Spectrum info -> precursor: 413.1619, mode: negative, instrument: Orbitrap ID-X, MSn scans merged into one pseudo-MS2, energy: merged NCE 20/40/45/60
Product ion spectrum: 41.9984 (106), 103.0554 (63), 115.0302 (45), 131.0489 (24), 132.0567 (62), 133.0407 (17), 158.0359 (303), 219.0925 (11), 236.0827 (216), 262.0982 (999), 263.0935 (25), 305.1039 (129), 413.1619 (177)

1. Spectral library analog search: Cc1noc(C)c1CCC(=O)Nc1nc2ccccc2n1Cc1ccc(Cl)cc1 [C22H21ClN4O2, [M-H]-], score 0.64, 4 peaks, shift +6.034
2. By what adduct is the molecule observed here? [M-H]-
3. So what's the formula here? C24H22N4O3
4. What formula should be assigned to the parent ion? C24H21N4O3-
5. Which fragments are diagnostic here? 41.9984 = cyanate
6. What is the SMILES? CC(NC(=O)OCc1ccccc1)c1ccc(C(=O)Nc2ccnc3[nH]ccc23)cc1
